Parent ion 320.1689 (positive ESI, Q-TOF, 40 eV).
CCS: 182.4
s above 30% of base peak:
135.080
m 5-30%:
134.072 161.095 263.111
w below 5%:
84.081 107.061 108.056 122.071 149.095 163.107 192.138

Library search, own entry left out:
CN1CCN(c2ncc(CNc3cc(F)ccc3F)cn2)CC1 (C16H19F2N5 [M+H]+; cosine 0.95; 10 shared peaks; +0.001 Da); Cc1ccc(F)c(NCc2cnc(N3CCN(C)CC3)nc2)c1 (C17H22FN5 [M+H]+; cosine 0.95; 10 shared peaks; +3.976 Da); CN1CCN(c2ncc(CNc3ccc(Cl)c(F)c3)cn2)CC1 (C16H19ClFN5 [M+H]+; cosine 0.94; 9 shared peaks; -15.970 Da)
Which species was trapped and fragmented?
[M+H]+
Which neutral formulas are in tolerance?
C11H25N7S2 (+1.1 ppm), C16H19F2N5 (+2.4 ppm), C10H21N7O5 (+3.8 ppm), C10H22ClN9O (-6.1 ppm), C13H23F2N5S (-8.1 ppm); 24 CHNOPSFCl formulas within 10 ppm
Write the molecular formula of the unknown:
C16H19F2N5
Fragmentation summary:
263.111 C13H13F2N4+, 135.080 C7H9N3+, 134.072 C7H8N3+
Q: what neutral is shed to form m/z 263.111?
C3H7N
What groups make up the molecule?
tertiary amine; aniline nitrogen; benzene ring; piperazine; pyrimidine; aryl fluoride
Translate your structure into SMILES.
CN1CCN(c2ncc(CNc3ccc(F)cc3F)cn2)CC1
